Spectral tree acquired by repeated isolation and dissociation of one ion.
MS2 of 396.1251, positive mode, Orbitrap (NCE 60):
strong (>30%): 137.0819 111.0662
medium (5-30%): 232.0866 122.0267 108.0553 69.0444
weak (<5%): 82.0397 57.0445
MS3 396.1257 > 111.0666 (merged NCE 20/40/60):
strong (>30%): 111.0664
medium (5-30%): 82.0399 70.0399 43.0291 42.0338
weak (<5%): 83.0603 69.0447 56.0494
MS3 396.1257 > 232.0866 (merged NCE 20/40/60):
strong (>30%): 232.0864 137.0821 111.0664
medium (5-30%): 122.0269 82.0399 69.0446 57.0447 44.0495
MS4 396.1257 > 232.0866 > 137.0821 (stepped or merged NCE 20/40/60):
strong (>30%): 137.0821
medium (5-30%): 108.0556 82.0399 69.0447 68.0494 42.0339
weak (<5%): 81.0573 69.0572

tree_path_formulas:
C17H23ClN5O2S+ -(C13H16ClNO2S)-> C4H7N4+
C17H23ClN5O2S+ -(C10H9Cl)-> C7H14N5O2S+ -(CH5NO2S)-> C6H9N4+
Adduct: [M+H]+
Formula: C17H22ClN5O2S
Smiles: CC(NS(C)(=O)=O)c1nnc(N2CC=C(c3cccc(Cl)c3)CC2)n1C
